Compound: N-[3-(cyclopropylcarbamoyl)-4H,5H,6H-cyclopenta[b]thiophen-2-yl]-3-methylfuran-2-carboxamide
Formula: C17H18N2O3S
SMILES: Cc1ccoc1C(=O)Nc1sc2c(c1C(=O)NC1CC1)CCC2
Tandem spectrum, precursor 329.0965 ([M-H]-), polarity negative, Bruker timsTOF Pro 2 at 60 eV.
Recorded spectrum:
Abundant (over 30%): 136.0232 [C7H6NS-],137.0310 [C7H7NS-]. Less abundant (5 to 30%): 81.0344 [C5H5O-],162.0250. Low abundance (up to 5%): 134.0079 [C7H4NS-],135.0123,139.0213,148.0225 [C8H6NS-],159.0552,161.0174 [C8H5N2S-],164.0187 [C8H6NOS-],191.0289 [C9H7N2OS-].
CCS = 180.1
